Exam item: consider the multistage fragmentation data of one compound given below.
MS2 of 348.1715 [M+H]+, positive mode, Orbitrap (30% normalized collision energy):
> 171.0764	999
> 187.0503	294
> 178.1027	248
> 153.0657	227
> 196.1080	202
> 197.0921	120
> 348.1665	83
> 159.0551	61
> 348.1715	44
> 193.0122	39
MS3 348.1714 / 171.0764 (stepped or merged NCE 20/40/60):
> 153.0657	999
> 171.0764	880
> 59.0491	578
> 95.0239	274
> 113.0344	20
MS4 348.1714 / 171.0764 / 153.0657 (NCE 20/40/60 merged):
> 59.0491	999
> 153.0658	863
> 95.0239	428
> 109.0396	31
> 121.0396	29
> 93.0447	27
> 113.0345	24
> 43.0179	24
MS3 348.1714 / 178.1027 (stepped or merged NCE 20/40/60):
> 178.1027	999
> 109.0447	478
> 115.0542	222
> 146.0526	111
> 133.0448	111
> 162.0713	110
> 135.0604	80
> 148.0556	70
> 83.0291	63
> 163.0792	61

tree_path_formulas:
C18H23FN3O3+, minus C7H10N2O3 gives C11H13FN+
FORMULA	C18H22FN3O3
SMILES	COCCn1ccc(C(=O)N2CCOC(c3cccc(F)c3)C2C)n1
